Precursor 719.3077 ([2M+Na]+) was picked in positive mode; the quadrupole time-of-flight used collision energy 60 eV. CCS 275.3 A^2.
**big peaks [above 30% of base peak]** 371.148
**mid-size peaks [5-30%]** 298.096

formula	C20H20N4O2
smiles	CC(=O)N(C)Cc1ccccc1NC(=O)c1ccn(-c2ccccc2)n1
name	N-{2-[(N-methylacetamido)methyl]phenyl}-1-phenyl-1H-pyrazole-3-carboxamide
